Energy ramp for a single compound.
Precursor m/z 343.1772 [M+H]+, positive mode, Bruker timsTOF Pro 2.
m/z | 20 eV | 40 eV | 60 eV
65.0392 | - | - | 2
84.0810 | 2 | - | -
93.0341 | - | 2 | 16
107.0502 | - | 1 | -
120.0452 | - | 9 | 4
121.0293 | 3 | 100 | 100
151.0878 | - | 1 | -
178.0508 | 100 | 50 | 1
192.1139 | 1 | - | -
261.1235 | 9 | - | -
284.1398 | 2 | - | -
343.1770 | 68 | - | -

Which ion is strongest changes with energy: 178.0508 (C9H8NO3+) at the low end, 121.0293 (C7H5O2+) at the high end.
formula	C18H22N4O3
smiles	Cc1cnn(C2CCCN(C(=O)c3ccc(OCC(N)=O)cc3)C2)c1
name	2-{4-[3-(4-methyl-1H-pyrazol-1-yl)piperidine-1-carbonyl]phenoxy}acetamide
